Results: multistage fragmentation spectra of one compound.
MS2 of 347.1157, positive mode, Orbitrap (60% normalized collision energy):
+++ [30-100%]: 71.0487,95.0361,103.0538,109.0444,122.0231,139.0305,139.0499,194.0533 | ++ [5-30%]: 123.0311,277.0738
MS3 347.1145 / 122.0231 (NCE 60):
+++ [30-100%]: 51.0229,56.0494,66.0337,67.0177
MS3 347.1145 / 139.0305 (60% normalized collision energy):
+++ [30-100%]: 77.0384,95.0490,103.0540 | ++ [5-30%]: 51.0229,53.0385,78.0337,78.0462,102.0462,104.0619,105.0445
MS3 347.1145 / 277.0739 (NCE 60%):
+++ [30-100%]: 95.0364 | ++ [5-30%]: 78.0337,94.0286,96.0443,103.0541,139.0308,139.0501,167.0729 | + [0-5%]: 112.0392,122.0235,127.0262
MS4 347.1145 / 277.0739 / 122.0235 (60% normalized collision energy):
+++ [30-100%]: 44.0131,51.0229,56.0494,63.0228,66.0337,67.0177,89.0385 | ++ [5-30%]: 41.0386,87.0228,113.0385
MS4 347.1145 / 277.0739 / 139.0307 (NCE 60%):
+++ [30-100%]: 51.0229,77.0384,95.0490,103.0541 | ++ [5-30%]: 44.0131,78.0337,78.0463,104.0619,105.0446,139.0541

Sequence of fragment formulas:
C18H20ClN2O3+, minus C12H16ClNO gives C6H4NO2+
C18H20ClN2O3+, minus C10H12N2O3 gives C8H8Cl+
C18H20ClN2O3+, minus C4H6O gives C14H14ClN2O2+, minus C8H10ClN gives C6H4NO2+
C18H20ClN2O3+, minus C4H6O gives C14H14ClN2O2+, minus C6H6N2O2 gives C8H8Cl+
{"adduct": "[M+H]+", "formula": "C18H19ClN2O3", "smiles": "O=C(NCCc1ccc(Cl)cc1)c1ccnc(OC2CCOC2)c1", "name": "N-[2-(4-chlorophenyl)ethyl]-2-(oxolan-3-yloxy)pyridine-4-carboxamide"}
